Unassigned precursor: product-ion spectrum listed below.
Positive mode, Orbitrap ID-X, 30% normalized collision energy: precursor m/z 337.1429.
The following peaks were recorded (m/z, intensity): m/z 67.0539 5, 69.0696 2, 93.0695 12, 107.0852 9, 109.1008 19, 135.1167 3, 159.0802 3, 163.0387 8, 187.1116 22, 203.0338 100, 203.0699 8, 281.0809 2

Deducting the [M+H]+ adduct from the precursor gives 337.1429 - 1.0073 = 336.1356 Da.
The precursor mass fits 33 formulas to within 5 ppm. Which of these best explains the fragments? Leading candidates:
C19H22F2OS -0.9 ppm, 100%
C21H20O4 -1.6 ppm, 100%
C18H21FO5 -5.0 ppm, 99%
Fragment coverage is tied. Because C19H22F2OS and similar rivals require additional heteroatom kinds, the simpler C21H20O4 is chosen (-1.6 ppm; RDBE 12).
Given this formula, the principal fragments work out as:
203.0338 C11H7O4+, loss of C10H14
109.1008 C8H13+, loss of C13H8O4
107.0852 C8H11+, loss of C13H10O4
93.0695 C7H9+, loss of C14H12O4
67.0539 C5H7+, loss of C16H14O4
Likely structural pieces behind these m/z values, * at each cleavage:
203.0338 *Oc1c2ccoc2cc2oc(=O)ccc12
93.0695 *C=CCC(C)=CC*
67.0539 *C=CC(=C)C
What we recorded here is Anhydronotoptol, with formula C21H20O4 and SMILES C(COc1c2ccoc2cc2oc(=O)ccc12)=C(C)CC=CC(=C)C.
Stereochemistry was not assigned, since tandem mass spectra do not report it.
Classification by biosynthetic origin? Shikimates and Phenylpropanoids > Coumarins > Furocoumarins
